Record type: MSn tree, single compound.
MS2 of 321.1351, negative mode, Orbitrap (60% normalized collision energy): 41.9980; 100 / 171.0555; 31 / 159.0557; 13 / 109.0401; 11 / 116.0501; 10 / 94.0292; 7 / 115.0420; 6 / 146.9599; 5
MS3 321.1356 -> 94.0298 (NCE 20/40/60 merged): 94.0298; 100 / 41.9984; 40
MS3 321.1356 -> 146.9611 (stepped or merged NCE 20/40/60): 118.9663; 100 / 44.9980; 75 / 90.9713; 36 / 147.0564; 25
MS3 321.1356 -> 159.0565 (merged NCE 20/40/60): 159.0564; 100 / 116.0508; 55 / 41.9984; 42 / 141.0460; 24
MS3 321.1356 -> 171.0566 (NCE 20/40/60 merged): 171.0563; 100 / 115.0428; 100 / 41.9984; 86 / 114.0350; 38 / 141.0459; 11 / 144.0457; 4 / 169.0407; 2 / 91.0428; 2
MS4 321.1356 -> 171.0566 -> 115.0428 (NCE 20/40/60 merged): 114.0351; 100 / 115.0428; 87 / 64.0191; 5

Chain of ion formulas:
C18H17N4O2- -(C13H13N3O)-> C5H4NO-
C18H17N4O2- -(C9H10N2O)-> C9H7N2O-
C18H17N4O2- -(C8H10N2O)-> C10H7N2O- -(C2H2NO)-> C8H5N-
{"adduct": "[M-H]-", "formula": "C18H18N4O2", "smiles": "Cc1ccc(=O)n(CC2CN(C(=O)c3ccc4cc[nH]c4c3)C2)n1"}
